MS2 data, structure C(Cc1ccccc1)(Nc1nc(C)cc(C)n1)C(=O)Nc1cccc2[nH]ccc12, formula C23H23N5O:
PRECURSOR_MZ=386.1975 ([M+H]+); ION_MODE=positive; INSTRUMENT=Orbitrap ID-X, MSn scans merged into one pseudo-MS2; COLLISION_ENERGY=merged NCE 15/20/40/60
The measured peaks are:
mz,intensity
80.0494,2
82.0650,5
91.0541,5
103.0541,10
107.0603,4
118.0650,3
119.0729,4
124.0868,7
125.0708,5
146.0600,3
181.0760,7
182.0839,6
196.0994,2
197.1072,23
199.1229,3
209.1073,3
226.1337,100
254.1285,51
386.1977,6
